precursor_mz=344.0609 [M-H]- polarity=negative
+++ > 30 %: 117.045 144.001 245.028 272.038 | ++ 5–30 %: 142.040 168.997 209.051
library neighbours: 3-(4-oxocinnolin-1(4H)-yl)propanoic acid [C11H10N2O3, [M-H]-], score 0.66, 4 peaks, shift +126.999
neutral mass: 345.0680
formula: C17H13ClFN3O2
fragments: 272.038 C14H8ClFN3-, 142.040 C8H4N3-
smiles: CCOC(=O)c1nc(Nc2ccc(F)c(Cl)c2)c2ccccc2n1
instrument: Orbitrap ID-X
collision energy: NCE 60%
